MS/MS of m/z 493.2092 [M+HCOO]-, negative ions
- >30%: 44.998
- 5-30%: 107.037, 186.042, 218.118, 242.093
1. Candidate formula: C25H28N4O4
2. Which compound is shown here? 1-[1-(4-METHOXYPHENYL)-6-OXO-1,6-DIHYDROPYRIDAZIN-3-YL]-N-[(3-METHOXYPHENYL)METHYL]PIPERIDINE-3-CARBOXAMIDE
3. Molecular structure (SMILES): c1cc(OC)ccc1-n1nc(N2CCCC(C(=O)NCc3cccc(OC)c3)C2)ccc1=O
4. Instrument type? Orbitrap ID-X
5. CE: NCE 60
